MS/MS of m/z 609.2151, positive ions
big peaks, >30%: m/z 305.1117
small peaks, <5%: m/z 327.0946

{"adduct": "[2M+H]+", "neutral_mass": "304.1035", "formula": "C13H15F3N2O3", "instrument": "Bruker timsTOF Pro 2", "collision_energy": "20 eV", "ccs": "238.6"}
